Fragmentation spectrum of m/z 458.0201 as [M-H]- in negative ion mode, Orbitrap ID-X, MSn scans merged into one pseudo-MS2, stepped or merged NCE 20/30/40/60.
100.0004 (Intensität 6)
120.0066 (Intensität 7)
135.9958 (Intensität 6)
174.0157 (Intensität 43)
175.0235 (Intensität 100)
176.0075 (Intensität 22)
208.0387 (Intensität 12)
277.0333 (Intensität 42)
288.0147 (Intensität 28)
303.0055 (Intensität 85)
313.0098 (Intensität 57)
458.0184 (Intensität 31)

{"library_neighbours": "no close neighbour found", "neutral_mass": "459.0277", "formula": "C18H11Cl2F4N5O", "precursor_ion": "C18H10Cl2F4N5O-", "fragments": "303.0055 C11H4ClF4N4-; 175.0235 C5H2F3N4-; 135.9958 C7H3ClN-; 120.0066 C4HF3N-; 100.0004 C4F2N-", "smiles": "O=C(NC(=Nc1cc(C(F)(F)F)[nH]n1)Nc1cc(F)cc(Cl)c1)c1cccc(Cl)c1", "name": "Parimifasor"}
